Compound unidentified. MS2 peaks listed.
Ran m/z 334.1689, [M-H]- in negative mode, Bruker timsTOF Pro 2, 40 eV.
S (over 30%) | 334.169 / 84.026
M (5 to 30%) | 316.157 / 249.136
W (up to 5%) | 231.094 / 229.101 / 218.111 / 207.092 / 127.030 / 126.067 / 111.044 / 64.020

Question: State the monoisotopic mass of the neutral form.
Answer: 335.1758
Question: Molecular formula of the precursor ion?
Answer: C16H21FN5O2-
Question: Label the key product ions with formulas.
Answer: 316.157 C16H19FN5O-; 249.136 C12H17N4O2-; 126.067 C5H8N3O-; 84.026 C4H3FN-
Question: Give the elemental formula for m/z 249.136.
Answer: C12H17N4O2-
Question: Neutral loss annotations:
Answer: H2O (water) to 316.157
Question: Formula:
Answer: C16H22FN5O2
Question: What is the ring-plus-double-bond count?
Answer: 8
Question: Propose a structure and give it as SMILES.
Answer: Cn1nc(CC2CCCCC2NC(=O)c2cc(F)c[nH]2)n(C)c1=O
